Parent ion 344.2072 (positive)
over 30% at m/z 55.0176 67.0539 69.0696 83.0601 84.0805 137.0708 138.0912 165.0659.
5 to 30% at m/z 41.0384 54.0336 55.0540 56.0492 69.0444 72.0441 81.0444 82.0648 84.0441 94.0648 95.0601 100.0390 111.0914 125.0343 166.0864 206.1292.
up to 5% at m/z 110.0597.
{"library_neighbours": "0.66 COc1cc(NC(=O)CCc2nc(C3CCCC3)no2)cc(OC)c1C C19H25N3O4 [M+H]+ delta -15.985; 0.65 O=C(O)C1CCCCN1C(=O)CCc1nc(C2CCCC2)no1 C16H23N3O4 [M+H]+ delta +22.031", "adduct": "[M+H]+", "candidate_formulas": "C15H29ClF3N3 (-0.8 ppm), C13H25F4N5O (+1.2 ppm), C18H25N5O2 (-2.6 ppm), C9H27FN9O2P (-3.0 ppm), C12H30ClN5O4 (+3.8 ppm); 15 CHNOPSFCl formulas within 5 ppm", "formula": "C18H25N5O2", "smiles": "O=C(CCc1nc(C2CCCC2)no1)N1CCC(n2cccn2)CC1", "instrument": "Orbitrap ID-X", "collision_energy": "NCE 60"}
